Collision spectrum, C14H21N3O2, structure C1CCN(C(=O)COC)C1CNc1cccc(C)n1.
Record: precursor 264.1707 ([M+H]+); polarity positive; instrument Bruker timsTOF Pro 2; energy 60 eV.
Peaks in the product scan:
92.050 | 999 = C6H6N+
133.077 | 445 = C8H9N2+
84.081 | 432 = C5H10N+
96.081 | 416 = C6H10N+
109.076 | 255 = C6H9N2+
121.076 | 218 = C7H9N2+
147.091 | 216 = C9H11N2+
98.096 | 177 = C6H12N+
CCS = 159.2
